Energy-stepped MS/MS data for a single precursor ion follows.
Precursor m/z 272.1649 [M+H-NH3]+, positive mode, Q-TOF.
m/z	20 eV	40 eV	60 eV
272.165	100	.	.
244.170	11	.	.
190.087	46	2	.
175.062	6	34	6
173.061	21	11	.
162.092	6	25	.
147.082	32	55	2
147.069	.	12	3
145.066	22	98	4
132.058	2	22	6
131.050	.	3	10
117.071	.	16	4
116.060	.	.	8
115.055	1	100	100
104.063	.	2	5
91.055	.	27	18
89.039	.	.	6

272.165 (C17H22NO2+) is most intense at low collision energy but is overtaken by 115.055 (C9H7+) at high collision energy.
{"fragments": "244.170 C16H22NO+, 190.087 C11H12NO2+, 175.062 C10H9NO2+, 173.061 C11H9O2+, 162.092 C10H12NO+, 147.082 C10H11O+, 147.069 C9H9NO+, 145.066 C10H9O+", "formula": "C17H24N2O2", "name": "1-amino-N-(3,3-dimethylcyclobutyl)-4-methoxy-2,3-dihydro-1H-indene-1-carboxamide", "smiles": "COc1cccc2c1CCC2(N)C(=O)NC1CC(C)(C)C1"}
